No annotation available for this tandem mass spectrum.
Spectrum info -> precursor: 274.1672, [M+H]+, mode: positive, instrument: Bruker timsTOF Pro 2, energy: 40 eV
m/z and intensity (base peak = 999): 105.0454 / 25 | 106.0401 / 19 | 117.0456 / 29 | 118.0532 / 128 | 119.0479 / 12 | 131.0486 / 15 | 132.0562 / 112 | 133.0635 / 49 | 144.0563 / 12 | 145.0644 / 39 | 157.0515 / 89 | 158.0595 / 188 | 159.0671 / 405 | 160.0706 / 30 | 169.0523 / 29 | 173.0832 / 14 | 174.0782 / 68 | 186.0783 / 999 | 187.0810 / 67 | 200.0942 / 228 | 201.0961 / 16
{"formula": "C14H19N5O", "smiles": "CC(C)(C)C(O)CNc1nccc(-c2cnccn2)n1", "name": "3,3-dimethyl-1-{[4-(pyrazin-2-yl)pyrimidin-2-yl]amino}butan-2-ol"}
